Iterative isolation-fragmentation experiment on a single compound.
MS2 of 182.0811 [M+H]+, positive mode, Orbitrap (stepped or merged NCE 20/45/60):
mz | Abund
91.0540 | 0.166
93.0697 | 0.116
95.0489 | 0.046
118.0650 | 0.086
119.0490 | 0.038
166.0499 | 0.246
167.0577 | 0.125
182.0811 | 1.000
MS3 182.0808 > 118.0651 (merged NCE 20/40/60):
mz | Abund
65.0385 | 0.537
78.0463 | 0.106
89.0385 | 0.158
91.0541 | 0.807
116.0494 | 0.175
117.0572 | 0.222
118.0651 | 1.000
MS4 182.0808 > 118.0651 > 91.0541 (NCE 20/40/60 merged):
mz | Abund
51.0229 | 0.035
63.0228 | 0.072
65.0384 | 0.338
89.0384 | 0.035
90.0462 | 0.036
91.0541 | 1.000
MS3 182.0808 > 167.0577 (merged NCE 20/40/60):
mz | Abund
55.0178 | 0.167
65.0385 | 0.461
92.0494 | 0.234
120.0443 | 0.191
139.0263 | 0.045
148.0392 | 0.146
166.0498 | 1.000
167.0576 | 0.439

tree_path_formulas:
C9H12NO3+ -(CH4O3)-> C8H8N+ -(CHN)-> C7H7+
C9H12NO3+ -(CH3)-> C8H9NO3+
FORMULA	C9H11NO3
SMILES	CC(C)c1cc(C(=O)O)cc(=O)[nH]1
